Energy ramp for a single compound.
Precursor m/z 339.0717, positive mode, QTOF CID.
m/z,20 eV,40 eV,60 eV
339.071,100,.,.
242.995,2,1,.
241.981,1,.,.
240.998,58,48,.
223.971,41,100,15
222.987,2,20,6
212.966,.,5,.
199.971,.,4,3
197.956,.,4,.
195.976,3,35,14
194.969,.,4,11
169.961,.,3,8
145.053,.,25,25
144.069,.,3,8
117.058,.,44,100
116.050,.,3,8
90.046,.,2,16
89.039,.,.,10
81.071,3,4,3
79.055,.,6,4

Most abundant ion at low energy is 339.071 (C15H20BrN2O2+); at high energy it is 117.058 (C8H7N+).
Q: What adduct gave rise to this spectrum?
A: [M+H]+
Q: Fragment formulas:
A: 240.998 C9H10BrN2O+; 223.971 C9H7BrNO+; 222.987 C9H8BrN2+; 195.976 C8H7BrN+; 194.969 C8H6BrN+; 145.053 C9H7NO+; 117.058 C8H7N+
Q: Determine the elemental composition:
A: C15H19BrN2O2
Q: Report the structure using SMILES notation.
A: O=C(NC(CO)C1CCC1)c1cc(Br)cnc1C1CC1
